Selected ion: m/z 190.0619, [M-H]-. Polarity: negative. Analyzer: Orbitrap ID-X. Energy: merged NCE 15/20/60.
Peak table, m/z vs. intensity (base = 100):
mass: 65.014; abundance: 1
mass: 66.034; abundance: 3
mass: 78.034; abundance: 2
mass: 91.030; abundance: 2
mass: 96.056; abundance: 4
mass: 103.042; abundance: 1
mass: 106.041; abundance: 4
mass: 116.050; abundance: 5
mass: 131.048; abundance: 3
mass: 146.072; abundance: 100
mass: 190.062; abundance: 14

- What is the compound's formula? C9H9N3O2
- Elucidated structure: Cc1cc2ncc(C(=O)O)c(C)n2n1
